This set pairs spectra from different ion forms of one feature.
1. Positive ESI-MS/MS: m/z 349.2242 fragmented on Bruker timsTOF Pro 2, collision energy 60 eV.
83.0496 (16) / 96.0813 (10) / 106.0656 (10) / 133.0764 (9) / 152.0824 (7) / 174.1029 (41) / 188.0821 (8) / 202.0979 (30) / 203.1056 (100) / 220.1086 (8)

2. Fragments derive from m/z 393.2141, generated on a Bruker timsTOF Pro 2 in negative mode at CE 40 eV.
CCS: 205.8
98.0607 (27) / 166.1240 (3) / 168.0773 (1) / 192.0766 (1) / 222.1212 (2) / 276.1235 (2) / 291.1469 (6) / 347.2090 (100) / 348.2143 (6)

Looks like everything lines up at 348.2169 from 349.2242 as [M+H]+, 348.2159 from 393.2141 as [M+HCOO]- neutral.
What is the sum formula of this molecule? C18H28N4O3
Peak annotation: from the [M+H]+ precursor, 202.0979 C11H12N3O+; 174.1029 C10H12N3+; 106.0656 C7H8N+; 96.0813 C6H10N+; 83.0496 C5H7O+
Structure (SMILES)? COCc1nc(OC)cc(N2CC(NC(=O)C3CC3C)C(C)(C)C2)n1
